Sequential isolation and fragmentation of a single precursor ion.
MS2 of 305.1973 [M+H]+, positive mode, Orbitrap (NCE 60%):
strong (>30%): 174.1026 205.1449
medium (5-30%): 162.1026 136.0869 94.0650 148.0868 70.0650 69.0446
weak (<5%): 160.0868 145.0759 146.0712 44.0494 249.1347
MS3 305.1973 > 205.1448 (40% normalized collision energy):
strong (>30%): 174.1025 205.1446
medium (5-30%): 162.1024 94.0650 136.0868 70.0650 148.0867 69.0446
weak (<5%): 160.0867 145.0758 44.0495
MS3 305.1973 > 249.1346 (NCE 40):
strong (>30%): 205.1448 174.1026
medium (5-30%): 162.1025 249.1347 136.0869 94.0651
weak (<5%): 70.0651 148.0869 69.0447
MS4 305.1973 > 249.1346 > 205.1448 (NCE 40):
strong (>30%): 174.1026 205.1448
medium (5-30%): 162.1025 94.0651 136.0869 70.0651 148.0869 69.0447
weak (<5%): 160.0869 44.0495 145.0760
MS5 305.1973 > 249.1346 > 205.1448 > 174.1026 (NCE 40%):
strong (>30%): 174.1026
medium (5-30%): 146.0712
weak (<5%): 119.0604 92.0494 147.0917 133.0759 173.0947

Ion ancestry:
C16H25N4O2+ -(C5H8O2)-> C11H17N4+
C16H25N4O2+ -(C4H8)-> C12H17N4O2+ -(CO2)-> C11H17N4+ -(CH5N)-> C10H12N3+
FORMULA	C16H24N4O2
SMILES	CN(C(=O)OC(C)(C)C)C1CN(c2cc3c(nn2)CCC3)C1
